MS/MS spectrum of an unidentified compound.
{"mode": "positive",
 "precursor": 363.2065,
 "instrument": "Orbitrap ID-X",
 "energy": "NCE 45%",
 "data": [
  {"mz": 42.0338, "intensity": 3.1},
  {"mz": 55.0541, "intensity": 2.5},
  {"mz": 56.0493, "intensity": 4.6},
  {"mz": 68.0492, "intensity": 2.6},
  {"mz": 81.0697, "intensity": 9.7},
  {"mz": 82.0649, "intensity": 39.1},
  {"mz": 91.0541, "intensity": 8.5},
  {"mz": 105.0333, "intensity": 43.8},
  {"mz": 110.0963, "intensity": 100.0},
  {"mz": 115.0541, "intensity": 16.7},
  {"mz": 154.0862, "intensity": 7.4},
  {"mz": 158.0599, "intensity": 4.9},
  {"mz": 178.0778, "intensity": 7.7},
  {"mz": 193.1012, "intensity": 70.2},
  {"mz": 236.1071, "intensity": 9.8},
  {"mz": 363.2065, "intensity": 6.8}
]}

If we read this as [M+H]+, the neutral should be 363.2065 - 1.0073 = 362.1992 Da.
The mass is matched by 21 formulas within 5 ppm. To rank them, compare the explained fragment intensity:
C23H26N2O2 -0.6 ppm, 100%
C16H23FN8O +3.7 ppm, 95%
C14H28FN6O2P -0.9 ppm, 93%
Result: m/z 154.0862 explained (C8H12NO2+, C23H26N2O2); not explained (C16H23FN8O).
On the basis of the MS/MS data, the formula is C23H26N2O2 (-0.6 ppm; 12 rings and double bonds).
The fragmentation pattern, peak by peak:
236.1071 C16H14NO+, loss of C7H13NO
193.1012 C15H13+, loss of C8H14N2O2
115.0541 C9H7+, loss of C14H20N2O2
110.0963 C7H12N+, loss of C16H15NO2
82.0649 C5H8N+, loss of C18H19NO2
Rough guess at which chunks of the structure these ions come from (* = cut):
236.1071 *C(=O)N1CCc2ccccc2C1c1ccccc1
193.1012 *CCc1ccccc1C(*)c1ccccc1
110.0963 *C1CN2CCC1CC2
82.0649 *C1CCN(*)CC1
Class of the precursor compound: 1-phenyltetrahydroisoquinolines
Our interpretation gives Solifenacin (C23H26N2O2): c1ccc2c(c1)C(c1ccccc1)N(C(=O)OC1CN3CCC1CC3)CC2
